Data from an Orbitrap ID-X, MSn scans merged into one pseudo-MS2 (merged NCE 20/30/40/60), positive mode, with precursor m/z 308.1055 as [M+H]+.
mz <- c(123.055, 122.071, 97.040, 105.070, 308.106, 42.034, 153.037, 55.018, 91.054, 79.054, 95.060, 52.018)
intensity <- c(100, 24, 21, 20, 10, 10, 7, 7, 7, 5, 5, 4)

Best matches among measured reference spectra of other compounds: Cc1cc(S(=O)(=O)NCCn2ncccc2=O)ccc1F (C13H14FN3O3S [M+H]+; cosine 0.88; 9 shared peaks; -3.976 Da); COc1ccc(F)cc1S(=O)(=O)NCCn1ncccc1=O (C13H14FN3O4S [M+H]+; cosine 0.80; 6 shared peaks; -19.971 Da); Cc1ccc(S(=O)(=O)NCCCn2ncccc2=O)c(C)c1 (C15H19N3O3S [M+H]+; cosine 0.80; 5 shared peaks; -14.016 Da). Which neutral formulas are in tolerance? C14H17N3O3S (-2.7 ppm), C12H11F2N7O (-3.6 ppm), C22H13NO (-4.9 ppm); 23 CHNOPSFCl formulas within 5 ppm. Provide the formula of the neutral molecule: C14H17N3O3S. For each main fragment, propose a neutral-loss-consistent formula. 153.037 C8H9OS+; 123.055 C6H7N2O+; 122.071 C6H8N3+; 105.070 C8H9+; 97.040 C4H5N2O+; 95.060 C5H7N2+; 91.054 C7H7+; 42.034 C2H4N+. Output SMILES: N(CCn1ncccc1=O)S(=O)(=O)c1cc(C)ccc1C.
